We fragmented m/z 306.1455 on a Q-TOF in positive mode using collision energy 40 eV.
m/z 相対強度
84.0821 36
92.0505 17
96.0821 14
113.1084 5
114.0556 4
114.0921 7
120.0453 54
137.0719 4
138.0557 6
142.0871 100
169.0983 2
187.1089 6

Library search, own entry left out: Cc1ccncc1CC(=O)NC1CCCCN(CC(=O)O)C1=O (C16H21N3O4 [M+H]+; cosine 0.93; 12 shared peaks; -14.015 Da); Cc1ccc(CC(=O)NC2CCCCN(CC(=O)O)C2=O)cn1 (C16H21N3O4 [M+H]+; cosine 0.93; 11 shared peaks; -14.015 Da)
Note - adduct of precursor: [M+H]+
Candidate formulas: C15H19N3O4 (+2.2 ppm), C10H20ClN7O2 (+5.0 ppm), C9H21F2N3O6 (-5.3 ppm), C13H16FN7O (-5.9 ppm); 26 CHNOPSFCl formulas within 10 ppm
Candidate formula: C15H19N3O4
Which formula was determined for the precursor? C15H20N3O4+
Label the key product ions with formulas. 142.0871 C7H12NO2+, 120.0453 C7H6NO+, 96.0821 C6H10N+, 92.0505 C6H6N+, 84.0821 C5H10N+
How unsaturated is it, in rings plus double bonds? 8
Proposed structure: O=C(O)CN1CCCCC(NC(=O)Cc2cccnc2)C1=O
